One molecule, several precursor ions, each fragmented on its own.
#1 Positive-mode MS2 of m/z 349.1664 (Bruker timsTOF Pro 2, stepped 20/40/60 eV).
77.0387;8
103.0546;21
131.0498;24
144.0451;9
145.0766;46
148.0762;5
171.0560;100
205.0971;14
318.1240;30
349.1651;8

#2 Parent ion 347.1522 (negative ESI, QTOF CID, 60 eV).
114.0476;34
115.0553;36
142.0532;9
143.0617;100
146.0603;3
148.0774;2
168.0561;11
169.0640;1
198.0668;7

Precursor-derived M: 348.1591 from 349.1664 as [M+H]+, 348.1595 from 347.1522 as [M-H]-.
Q: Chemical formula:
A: C20H20N4O2
Q: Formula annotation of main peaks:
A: from the [M-H]- precursor, 168.0561 C10H6N3-, 143.0617 C9H7N2-, 142.0532 C9H6N2-, 115.0553 C9H7-, 114.0476 C9H6-
Q: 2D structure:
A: c1ccccc1-c1n[nH]cc1C(=O)NCCc1cccc(C(=O)NC)c1
